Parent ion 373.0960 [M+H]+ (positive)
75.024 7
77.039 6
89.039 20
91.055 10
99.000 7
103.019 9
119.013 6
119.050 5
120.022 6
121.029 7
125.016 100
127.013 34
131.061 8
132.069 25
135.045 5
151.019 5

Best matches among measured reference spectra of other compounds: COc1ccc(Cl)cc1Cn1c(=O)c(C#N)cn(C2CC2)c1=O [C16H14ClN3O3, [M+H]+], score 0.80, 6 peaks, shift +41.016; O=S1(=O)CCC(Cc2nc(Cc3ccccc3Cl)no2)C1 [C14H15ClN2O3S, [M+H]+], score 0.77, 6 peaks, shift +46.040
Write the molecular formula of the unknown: C19H17ClN2O4
The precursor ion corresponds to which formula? C19H18ClN2O4+
Which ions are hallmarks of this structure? 125.016 = chlorobenzyl; 91.055 = benzyl/tropylium; 77.039 = phenyl
What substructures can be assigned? ester, methoxy, benzene ring, aryl chloride
Suggested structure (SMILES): COC(=O)c1ccc(OC(C)c2nc(Cc3ccc(Cl)cc3)no2)cc1
Instrument: Bruker timsTOF Pro 2
CE: 60 eV
CCS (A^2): 180.6
